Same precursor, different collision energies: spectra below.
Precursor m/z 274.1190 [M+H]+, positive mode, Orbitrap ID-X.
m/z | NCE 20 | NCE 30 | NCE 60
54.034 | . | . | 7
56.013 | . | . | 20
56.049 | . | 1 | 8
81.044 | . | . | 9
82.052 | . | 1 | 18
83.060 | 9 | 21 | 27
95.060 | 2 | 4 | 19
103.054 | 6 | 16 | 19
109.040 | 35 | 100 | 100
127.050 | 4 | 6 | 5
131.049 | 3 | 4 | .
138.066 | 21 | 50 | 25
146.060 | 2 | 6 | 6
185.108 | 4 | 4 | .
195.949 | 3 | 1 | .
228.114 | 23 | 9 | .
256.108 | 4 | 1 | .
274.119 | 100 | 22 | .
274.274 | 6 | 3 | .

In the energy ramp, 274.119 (C14H16N3O3+) starts as the base peak and 109.040 (C5H5N2O+) ends as it.
Formula: C14H15N3O3
Name: 3-[(1-methyl-1H-pyrazol-5-yl)formamido]-2-phenylpropanoic acid
Smiles: Cn1nccc1C(=O)NCC(C(=O)O)c1ccccc1
